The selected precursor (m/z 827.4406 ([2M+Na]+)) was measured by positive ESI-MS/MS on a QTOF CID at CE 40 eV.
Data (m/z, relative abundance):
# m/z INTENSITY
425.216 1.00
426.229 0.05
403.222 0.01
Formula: C21H30N4O4
Fragments: 425.216 C21H30N4NaO4+
